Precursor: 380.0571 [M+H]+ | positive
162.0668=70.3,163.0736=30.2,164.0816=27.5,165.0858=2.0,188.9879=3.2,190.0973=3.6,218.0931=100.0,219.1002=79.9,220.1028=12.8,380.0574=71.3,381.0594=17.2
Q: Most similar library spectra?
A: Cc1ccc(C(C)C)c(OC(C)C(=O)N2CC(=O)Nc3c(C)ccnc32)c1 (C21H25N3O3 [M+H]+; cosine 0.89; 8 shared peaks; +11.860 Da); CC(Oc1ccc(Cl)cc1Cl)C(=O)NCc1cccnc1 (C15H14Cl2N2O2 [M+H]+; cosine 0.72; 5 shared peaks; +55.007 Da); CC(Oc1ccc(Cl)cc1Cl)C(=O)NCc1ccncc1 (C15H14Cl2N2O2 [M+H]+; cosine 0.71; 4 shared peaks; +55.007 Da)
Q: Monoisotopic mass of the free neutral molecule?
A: 379.0490
Q: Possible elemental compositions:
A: C21H14FNOS2 (-0.7 ppm), C17H15Cl2N3O3 (+2.0 ppm), C16H14FN3O3S2 (+9.9 ppm); 159 CHNOPSFCl formulas within 10 ppm
Q: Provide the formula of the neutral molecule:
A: C17H15Cl2N3O3
Q: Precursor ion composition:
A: C17H16Cl2N3O3+
Q: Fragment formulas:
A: 218.0931 C11H12N3O2+; 190.0973 C10H12N3O+; 188.9879 C8H7Cl2O+; 164.0816 C8H10N3O+; 162.0668 C8H8N3O+
Q: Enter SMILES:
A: Cc1ccnc2c1NC(=O)CN2C(=O)C(C)Oc1cccc(Cl)c1Cl
Q: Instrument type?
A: Bruker timsTOF Pro 2
Q: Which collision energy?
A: 20 eV
Q: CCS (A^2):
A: 183.3
